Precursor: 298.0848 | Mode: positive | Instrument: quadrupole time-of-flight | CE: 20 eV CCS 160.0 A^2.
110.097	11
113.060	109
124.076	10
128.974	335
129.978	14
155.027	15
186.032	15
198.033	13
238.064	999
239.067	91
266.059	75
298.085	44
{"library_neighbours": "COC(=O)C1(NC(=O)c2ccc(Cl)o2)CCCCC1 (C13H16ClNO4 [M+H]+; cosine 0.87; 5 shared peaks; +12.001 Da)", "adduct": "[M+H]+", "formula": "C14H16ClNO4", "fragments": "266.059 C13H13ClNO3+, 238.064 C12H13ClNO2+, 128.974 C5H2ClO2+, 113.060 C6H9O2+", "smiles": "COC(=O)C1(N(C(=O)c2ccc(Cl)o2)C2CC2)CCC1"}
